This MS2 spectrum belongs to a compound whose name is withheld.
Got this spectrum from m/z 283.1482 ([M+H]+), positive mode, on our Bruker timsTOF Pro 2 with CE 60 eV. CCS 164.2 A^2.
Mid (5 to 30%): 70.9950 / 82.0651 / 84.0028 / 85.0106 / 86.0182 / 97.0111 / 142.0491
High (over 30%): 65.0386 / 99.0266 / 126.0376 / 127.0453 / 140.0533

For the [M+H]+ case the neutral comes to 283.1482 - 1.0073 = 282.1409 Da.
We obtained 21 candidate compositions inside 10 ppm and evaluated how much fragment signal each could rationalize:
C7H22N8S2 +0.1 ppm, 42%
C11H23FN2O3S -1.5 ppm, 42%
C14H22N2O2S +2.6 ppm, 97%
C9H23ClN6S +5.6 ppm, 42%
C7H19FN8OS +8.0 ppm, 97%
Candidate C14H22N2O2S preferred (+2.6 ppm, RDBE 5); candidates such as C7H19FN8OS achieve the same coverage only with more heteroatom kinds.
Breaking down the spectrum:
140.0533 C7H10NS+, loss of C7H13NO2
127.0453 C6H9NS+, loss of C8H14NO2
126.0376 C6H8NS+, loss of C8H15NO2
97.0111 C5H5S+, loss of C9H18N2O2
82.0651 C5H8N+, loss of C9H15NO2S
65.0386 C5H5+, loss of C9H18N2O2S
Substructures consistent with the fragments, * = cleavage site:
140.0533 *CCc1sc(C)nc1C
127.0453 *Cc1sc(C)nc1C
126.0376 *Cc1sc(C)nc1C
Result: N-[2-(2,4-dimethyl-1,3-thiazol-5-yl)ethyl]-3-ethoxycyclobutane-1-carboxamide | C14H22N2O2S | C(CNC(=O)C1CC(OCC)C1)c1sc(C)nc1C
